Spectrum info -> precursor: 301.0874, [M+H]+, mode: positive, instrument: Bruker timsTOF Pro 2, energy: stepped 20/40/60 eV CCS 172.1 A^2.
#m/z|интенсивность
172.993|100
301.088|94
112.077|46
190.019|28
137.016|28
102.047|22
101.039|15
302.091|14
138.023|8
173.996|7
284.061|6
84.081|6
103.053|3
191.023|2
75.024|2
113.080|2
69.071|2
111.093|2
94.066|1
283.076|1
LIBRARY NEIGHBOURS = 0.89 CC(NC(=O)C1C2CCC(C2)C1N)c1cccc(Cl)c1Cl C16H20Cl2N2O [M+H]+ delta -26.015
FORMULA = C14H18Cl2N2O
PRECURSOR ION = C14H19Cl2N2O+
RDBE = 6
SMILES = CC(NC(=O)C1CCC(N)C1)c1cccc(Cl)c1Cl
NAME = 3-amino-N-[1-(2,3-dichlorophenyl)ethyl]cyclopentane-1-carboxamide
